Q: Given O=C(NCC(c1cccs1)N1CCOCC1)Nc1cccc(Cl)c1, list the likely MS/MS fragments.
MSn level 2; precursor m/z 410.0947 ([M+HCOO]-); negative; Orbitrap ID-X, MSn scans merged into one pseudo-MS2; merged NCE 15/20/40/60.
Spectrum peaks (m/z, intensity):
[41.9983, 0.38] (CNO-)|[44.9977, 0.06]|[126.0115, 1.00] (C6H5ClN-)|[169.0168, 0.18] (C7H6ClN2O-)|[364.0883, 0.60] (C17H19ClN3O2S-)
